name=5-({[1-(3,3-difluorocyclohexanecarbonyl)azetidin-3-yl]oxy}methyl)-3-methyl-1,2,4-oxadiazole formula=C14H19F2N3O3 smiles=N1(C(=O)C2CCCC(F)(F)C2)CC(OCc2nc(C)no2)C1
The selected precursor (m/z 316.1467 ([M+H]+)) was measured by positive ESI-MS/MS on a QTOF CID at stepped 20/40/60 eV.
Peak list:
abundant (above 30% of base peak): 99.0610 [C6H8F+]	316.1471 [C14H20F2N3O3+]. less abundant (5-30%): 79.0539 [C6H7+]	93.0454	97.0399 [C4H5N2O+]	151.1274	166.0969 [C8H12N3O+]	296.1416 [C14H19FN3O3+].
Collision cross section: 166.3
